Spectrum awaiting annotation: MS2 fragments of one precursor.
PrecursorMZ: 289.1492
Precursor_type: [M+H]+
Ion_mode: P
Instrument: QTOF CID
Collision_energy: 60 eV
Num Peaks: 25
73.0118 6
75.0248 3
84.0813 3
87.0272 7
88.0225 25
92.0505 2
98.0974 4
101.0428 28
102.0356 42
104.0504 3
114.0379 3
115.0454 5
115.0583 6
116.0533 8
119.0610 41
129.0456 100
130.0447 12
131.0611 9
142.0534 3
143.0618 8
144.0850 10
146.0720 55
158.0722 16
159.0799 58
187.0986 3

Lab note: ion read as [M+H]+, so M = 289.1492 - 1.0073 = 288.1419 Da.
Exam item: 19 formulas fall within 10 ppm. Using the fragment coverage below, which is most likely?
C12H21FN4OS -0.3 ppm, 45%
C15H20N4S +3.7 ppm, 90%
C17H18F2N2 -6.5 ppm, 38%
C17H21ClN2 +9.0 ppm, 38%
C12H16N8O -9.7 ppm, 67%
In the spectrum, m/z 88.0225 is attributed to C3H6NS+ from C15H20N4S, which C12H16N8O cannot reproduce.
Of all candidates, C15H20N4S explains the product ions best (+3.7 ppm, RDBE 8).
Observed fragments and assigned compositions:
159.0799 C9H9N3+, loss of C6H12NS
158.0722 C9H8N3+, loss of C6H13NS
146.0720 C8H8N3+, loss of C7H13NS
144.0850 C7H14NS+, loss of C8H7N3
129.0456 C8H5N2+, loss of C7H16N2S
101.0428 C5H9S+, loss of C10H12N4
88.0225 C3H6NS+, loss of C12H15N3
Each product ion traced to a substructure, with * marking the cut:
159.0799 *Cc1nc(N)c2ccccc2n1
158.0722 *Cc1nc(N)c2ccccc2n1
146.0720 *c1nc(N)c2ccccc2n1
144.0850 *CN1CCSC(CC)C1
Formula C15H20N4S - structure CCC1CN(Cc2nc(N)c3ccccc3n2)CCS1.
